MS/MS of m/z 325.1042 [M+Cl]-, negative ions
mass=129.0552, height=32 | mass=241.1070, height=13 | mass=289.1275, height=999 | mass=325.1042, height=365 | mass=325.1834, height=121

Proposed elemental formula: C12H17F3N4O. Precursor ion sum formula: C12H17ClF3N4O-. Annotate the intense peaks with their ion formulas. 289.1275 C12H16F3N4O-. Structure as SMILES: C1CN(CC(F)(F)F)CCC1NC(=O)c1cnc(C)[nH]1. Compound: 2-methyl-N-[1-(2,2,2-trifluoroethyl)piperidin-4-yl]-1H-imidazole-4-carboxamide. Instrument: Orbitrap ID-X. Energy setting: NCE 15.
